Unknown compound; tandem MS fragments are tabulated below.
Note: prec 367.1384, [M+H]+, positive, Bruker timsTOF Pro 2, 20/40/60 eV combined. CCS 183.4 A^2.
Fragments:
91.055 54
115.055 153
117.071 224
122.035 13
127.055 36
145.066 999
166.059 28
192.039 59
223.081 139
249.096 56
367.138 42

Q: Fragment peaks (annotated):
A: 249.096 C9H12F3N4O+; 223.081 C7H10F3N4O+; 192.039 C6H5F3N3O+
Q: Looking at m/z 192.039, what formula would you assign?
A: C6H5F3N3O+
Q: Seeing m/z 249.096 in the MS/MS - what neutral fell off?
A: C8H6O
Q: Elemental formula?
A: C17H17F3N4O2
Q: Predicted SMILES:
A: CC(c1cc2ccccc2o1)N(C)C(=O)Nc1cnn(CC(F)(F)F)c1
